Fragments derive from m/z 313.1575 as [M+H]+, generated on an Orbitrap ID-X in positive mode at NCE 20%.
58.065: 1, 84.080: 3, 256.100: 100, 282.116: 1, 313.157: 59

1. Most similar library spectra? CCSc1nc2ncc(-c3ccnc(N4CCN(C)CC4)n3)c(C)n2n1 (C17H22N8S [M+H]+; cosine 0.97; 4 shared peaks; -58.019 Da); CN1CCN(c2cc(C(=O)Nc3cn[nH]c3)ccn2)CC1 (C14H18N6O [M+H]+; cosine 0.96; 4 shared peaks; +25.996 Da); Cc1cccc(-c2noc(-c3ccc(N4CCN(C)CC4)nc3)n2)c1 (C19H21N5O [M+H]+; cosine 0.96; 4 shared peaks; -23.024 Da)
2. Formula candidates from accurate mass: C18H20F4 (+0.4 ppm), C16H17FN6 (+1.1 ppm), C15H21F5O (-3.3 ppm), C23H20O (-3.8 ppm); 18 CHNOPSFCl formulas within 5 ppm
3. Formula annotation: C16H17FN6
4. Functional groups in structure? tertiary amine, nitrile, benzene ring, piperazine, pyrimidine, aryl fluoride
5. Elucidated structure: N1(C)CCN(c2nc(N)c(C#N)c(-c3ccc(F)cc3)n2)CC1
